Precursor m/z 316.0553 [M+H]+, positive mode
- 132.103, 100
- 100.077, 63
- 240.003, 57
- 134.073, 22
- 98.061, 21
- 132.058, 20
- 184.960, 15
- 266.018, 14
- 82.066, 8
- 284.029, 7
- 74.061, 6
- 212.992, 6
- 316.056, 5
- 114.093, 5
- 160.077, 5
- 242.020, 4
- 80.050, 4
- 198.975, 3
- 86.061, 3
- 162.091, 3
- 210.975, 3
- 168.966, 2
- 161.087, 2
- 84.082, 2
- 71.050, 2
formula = C13H18BrNO3
fragments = 266.018 C12H13BrNO+, 240.003 C10H11BrNO+, 184.960 C7H6BrO+, 134.073 C9H10O+, 132.103 C6H14NO2+, 132.058 C9H8O+, 100.077 C5H10NO+, 98.061 C5H8NO+
rdbe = 5
groups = alcohol; methoxy; tertiary amine; benzene ring; aryl bromide
name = (2S)-1-(7-bromo-2,3,4,5-tetrahydro-1,4-benzoxazepin-4-yl)-3-methoxypropan-2-ol
smiles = C1COc2ccc(Br)cc2CN1CC(O)COC
instrument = Bruker timsTOF Pro 2
collision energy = 40 eV
